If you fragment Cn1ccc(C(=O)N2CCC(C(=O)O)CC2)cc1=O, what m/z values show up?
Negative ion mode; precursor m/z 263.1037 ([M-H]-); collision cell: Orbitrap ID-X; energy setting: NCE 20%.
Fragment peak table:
108.045 (13)
191.118 (2)
219.113 (40)
263.103 (100)
